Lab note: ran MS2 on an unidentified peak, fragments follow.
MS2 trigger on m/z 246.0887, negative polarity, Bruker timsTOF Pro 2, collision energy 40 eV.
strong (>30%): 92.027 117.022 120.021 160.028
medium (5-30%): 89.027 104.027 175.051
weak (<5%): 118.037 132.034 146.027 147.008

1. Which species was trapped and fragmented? [M-H]-
2. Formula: C12H13N3O3
3. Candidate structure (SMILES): CCc1nonc1NC(=O)c1ccc(OC)cc1
